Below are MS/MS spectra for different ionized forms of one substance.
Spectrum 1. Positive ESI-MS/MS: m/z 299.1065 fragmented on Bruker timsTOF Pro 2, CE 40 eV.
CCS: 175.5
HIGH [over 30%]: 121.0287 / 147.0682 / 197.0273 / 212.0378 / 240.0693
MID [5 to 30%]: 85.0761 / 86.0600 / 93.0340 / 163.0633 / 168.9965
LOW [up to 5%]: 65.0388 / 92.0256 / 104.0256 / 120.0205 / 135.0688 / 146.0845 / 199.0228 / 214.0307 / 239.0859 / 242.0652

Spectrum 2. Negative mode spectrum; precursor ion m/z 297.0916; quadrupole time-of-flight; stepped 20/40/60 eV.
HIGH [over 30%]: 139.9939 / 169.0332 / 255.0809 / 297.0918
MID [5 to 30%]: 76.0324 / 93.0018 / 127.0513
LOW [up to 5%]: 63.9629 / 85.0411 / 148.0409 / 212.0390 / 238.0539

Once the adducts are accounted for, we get 298.0992 from 299.1065 as [M+H]+; 298.0989 from 297.0916 as [M-H]-.
Formula: C13H18N2O4S
Fragments: from the [M+H]+ precursor, 240.0693 C11H14NO3S+, 212.0378 C9H10NO3S+, 197.0273 C9H9O3S+, 147.0682 C9H9NO+, 86.0600 C4H8NO+
Smiles: CCS(=O)(=O)c1ccc(C(=O)NCCNC(C)=O)cc1
